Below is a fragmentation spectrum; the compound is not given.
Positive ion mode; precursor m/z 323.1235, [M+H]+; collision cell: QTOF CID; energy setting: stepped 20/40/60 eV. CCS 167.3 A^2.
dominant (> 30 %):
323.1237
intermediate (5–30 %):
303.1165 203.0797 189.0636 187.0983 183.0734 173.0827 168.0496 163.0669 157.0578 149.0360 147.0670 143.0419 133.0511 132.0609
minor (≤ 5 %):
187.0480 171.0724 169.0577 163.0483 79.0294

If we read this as [M+H]+, the neutral should be 323.1235 - 1.0073 = 322.1162 Da.
Within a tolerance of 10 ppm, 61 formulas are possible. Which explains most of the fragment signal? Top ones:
C13H20F2N2O3S -0.1 ppm, 78%
C11H14F4N6O -0.9 ppm, 80%
C9H19N6O5P +2.4 ppm, 71%
C14H13F3N6 +2.6 ppm, 91%
C13H17F3N2O4 +6.8 ppm, 77%
Fragment-based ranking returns C14H13F3N6; error = +2.6 ppm, RDBE = 10.
Key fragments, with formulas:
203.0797 C9H10F3N2+, loss of C5H4N4
183.0734 C9H9F2N2+, loss of C5H5FN4
173.0827 C9H9N4+, loss of C5H5F3N2
157.0578 C7H7F2N2+, loss of C7H7FN4
147.0670 C7H7N4+, loss of C7H7F3N2
Fragments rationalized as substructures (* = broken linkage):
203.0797 *CCCC(C*)c1ncc(C(F)(F)F)[nH]1
173.0827 *CCCN(C*)c1nccnc1C#N
Hit: 3-{3-[5-(trifluoromethyl)-1H-imidazol-2-yl]piperidin-1-yl}pyrazine-2-carbonitrile, C14H13F3N6, N#Cc1nccnc1N1CCCC(c2ncc(C(F)(F)F)[nH]2)C1
